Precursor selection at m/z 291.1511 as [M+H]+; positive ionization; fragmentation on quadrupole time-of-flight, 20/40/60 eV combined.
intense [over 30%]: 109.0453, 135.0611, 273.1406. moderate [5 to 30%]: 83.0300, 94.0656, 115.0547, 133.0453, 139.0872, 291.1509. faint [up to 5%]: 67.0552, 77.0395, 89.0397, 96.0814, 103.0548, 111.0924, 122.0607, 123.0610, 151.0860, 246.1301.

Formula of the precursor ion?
C16H20FN2O2+
Give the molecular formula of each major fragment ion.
273.1406 C16H18FN2O+, 135.0611 C9H8F+, 133.0453 C9H6F+, 115.0547 C9H7+, 111.0924 C6H11N2+, 109.0453 C7H6F+, 96.0814 C6H10N+, 94.0656 C6H8N+
Fragment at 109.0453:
C7H6F+
Neutral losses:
H2O (water) to 273.1406
Empirical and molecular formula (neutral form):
C16H19FN2O2
Determine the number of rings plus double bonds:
8
Which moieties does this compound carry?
amide, alcohol, nitrile, benzene ring, aryl fluoride
Best-matching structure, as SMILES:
N#CC1(C(=O)NC(CO)Cc2ccc(F)cc2)CCCC1
